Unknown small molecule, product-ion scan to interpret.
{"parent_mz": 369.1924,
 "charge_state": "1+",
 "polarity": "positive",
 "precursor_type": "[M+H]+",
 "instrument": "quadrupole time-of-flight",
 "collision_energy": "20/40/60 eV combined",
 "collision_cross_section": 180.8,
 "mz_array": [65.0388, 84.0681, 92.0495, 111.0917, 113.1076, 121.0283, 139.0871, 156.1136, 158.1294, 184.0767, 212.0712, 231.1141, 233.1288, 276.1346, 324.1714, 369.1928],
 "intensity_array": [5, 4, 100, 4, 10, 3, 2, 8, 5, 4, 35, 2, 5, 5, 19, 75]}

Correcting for [M+H]+, the parent compound comes out at 369.1924 - 1.0073 = 368.1851 Da.
Formula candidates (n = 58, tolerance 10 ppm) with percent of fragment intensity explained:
C11H26FN8O3P +0.5 ppm, 99%
C20H24N4O3 +0.8 ppm, 97%
C10H22F2N10O3 +1.9 ppm, 99%
C15H25ClN8O +3.1 ppm, 87%
Rather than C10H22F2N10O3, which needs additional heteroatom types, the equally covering C20H24N4O3 is selected (+0.8 ppm, RDBE 11).
How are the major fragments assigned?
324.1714 C19H22N3O2+, loss of formamide (or NH3 + CO) (CH3NO)
212.0712 C13H10NO2+, loss of C7H15N3O
156.1136 C7H14N3O+, loss of C13H11NO2
113.1076 C6H13N2+, loss of C14H12N2O3
92.0495 C6H6N+, loss of C14H19N3O3
Fragment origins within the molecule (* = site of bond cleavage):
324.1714 *C(C)N1CCN(C(=O)c2ccccc2OCc2cccnc2)CC1
212.0712 *C(=O)c1ccccc1OCc1cccnc1
156.1136 *N1CCN(C(C)C(N)=O)CC1
113.1076 *C(C)N1CCN(*)CC1
Verdict: CC(C(N)=O)N1CCN(C(=O)c2ccccc2OCc2cccnc2)CC1 (formula C20H24N4O3).
